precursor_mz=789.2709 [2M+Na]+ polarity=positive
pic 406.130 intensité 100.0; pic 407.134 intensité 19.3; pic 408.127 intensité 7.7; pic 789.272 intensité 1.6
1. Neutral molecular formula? C21H22ClN3O2
2. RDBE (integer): 12
3. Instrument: Bruker timsTOF Pro 2
4. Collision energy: 20/40/60 eV combined
5. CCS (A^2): 275.6
